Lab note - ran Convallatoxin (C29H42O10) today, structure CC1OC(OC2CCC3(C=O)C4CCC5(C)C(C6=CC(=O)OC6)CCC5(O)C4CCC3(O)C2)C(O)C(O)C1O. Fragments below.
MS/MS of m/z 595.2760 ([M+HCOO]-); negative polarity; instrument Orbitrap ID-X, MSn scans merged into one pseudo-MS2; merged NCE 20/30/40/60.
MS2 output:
55.0188:397 59.0137:999 71.0137:129 83.0502:189 89.0243:92 95.0503:77 101.0243:78 103.0399:111 135.0815:183 163.0610:206 179.0712:125 287.1650:77 341.2119:80 385.2027:510 403.2133:91 549.2711:102
